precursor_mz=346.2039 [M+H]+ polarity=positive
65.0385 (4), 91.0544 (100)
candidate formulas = C17H31NO4S (-2.2 ppm), C21H23N5 (+3.7 ppm), C17H29ClFN3O (-4.9 ppm), C13H30F2N3O3P (-7.7 ppm), C10H25F2N7O4 (+8.7 ppm); 26 CHNOPSFCl formulas within 10 ppm
formula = C21H23N5
precursor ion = C21H24N5+
groups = tertiary amine; nitrile; benzene ring; piperidine; pyrrolidine
smiles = N#Cc1cncc(N2CC3CCC2C2CN(Cc4ccccc4)CC32)n1
instrument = Bruker timsTOF Pro 2
collision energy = 60 eV
ccs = 194.2
